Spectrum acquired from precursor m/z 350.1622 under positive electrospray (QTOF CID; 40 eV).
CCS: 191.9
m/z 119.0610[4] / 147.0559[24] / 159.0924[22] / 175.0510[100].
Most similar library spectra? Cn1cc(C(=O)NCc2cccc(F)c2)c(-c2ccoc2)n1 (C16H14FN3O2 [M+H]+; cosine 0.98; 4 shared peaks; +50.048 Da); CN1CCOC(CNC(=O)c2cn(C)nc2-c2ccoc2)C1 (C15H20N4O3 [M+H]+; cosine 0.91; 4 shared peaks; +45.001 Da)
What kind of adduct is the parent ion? [M+H]+
Empirical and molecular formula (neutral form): C19H19N5O2
2D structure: c1(=O)[nH]c2cc(C(=O)NCc3nc4cccc(C)c4n3C)ccc2n1C
